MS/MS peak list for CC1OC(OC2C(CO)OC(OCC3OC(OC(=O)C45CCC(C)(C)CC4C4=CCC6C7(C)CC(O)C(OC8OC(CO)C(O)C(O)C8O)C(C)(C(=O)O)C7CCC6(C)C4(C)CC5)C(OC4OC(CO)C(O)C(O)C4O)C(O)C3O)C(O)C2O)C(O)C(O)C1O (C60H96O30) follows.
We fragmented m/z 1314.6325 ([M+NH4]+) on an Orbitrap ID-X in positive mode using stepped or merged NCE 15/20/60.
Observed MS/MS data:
85.028|39;
127.039|14;
129.054|51;
145.049|32;
147.065|36;
163.060|18;
255.086|15;
273.097|33;
309.118|100;
325.113|46;
457.332|38;
471.171|25
